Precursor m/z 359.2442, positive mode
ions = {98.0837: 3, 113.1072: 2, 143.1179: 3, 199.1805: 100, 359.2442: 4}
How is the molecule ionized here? [M+H]+
Exact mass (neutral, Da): 358.2369
Possible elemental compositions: C20H30N4O2 (+0.1 ppm), C15H33F3N4S (-2.5 ppm), C15H31ClN8 (+2.5 ppm), C19H34O6 (+3.9 ppm); 16 CHNOPSFCl formulas within 5 ppm
What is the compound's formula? C20H30N4O2
Looking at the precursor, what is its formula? C20H31N4O2+
Fragmentation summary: 199.1805 C11H23N2O+, 143.1179 C7H15N2O+, 98.0837 C5H10N2+
List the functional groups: alcohol; tertiary amine; benzene ring; piperazine
Deduced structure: Cc1ccc(-c2noc(CN3CCN(CC(O)C(C)(C)C)CC3)n2)cc1
Which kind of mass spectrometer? Orbitrap ID-X
CE: NCE 30%
